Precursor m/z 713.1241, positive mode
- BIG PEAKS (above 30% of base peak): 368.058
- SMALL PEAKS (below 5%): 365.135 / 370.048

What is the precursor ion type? [2M+Na]+. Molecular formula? C17H15NO5S. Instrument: Bruker timsTOF Pro 2. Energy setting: 40 eV. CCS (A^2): 248.9.
